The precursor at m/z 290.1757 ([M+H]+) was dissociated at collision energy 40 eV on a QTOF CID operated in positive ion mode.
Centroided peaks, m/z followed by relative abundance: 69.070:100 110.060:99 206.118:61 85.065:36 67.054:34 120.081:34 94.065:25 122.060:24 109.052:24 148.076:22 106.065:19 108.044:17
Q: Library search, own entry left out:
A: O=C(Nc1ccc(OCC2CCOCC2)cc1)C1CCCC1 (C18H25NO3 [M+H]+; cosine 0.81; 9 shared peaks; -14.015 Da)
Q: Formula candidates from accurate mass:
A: C10H23N7OS (-0.2 ppm), C17H23NO3 (+2.2 ppm), C15H25F2NS (+2.9 ppm), C7H21F2N7O3 (+3.6 ppm), C12H24ClN5O (+5.1 ppm); 11 CHNOPSFCl formulas within 10 ppm
Q: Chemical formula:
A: C17H23NO3
Q: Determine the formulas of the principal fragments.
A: 206.118 C12H16NO2+, 110.060 C6H8NO+, 69.070 C5H9+
Q: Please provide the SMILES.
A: O=C(Nc1ccc(OCC2CCCO2)cc1)C1CCCC1
